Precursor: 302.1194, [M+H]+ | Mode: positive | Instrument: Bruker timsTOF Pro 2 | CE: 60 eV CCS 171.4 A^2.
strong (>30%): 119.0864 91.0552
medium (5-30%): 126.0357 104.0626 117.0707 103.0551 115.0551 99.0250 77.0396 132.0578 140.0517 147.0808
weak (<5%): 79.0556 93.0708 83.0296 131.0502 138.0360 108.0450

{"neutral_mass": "301.1114", "precursor_ion": "C17H17FNO3+", "fragments": "140.0517 C7H7FNO+; 126.0357 C6H5FNO+; 104.0626 C8H8+", "formula": "C17H16FNO3", "rdbe": "10", "groups": "amide; phenol; benzene ring; aryl fluoride", "name": "N-(2-fluoro-4-hydroxyphenyl)-5,6-dimethyl-2,3-dihydro-1-benzofuran-3-carboxamide", "smiles": "Cc1cc2c(cc1C)C(C(=O)Nc1ccc(O)cc1F)CO2"}
